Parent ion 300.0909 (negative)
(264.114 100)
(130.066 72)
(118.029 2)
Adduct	[M+Cl]-
Formula	C16H15N3O
Precursor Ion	C16H15ClN3O-
Fragments	264.114 C16H14N3O-, 130.066 C9H8N-
Smiles	Cc1ccncc1NC(=O)C(C)c1cccc(C#N)c1
Instrument	Orbitrap ID-X
Collision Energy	NCE 20
